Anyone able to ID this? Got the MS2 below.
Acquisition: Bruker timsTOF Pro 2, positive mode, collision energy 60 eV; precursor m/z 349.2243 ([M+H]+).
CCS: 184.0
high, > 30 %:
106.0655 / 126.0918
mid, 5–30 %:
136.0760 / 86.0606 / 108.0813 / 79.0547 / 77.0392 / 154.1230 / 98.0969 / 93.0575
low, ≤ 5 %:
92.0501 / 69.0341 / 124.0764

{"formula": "C18H28N4O3", "groups": "lactam; methoxy; urea; pyridine", "smiles": "CCC(CCNC(=O)NCc1ccc(C)nc1OC)N1CCCC1=O"}
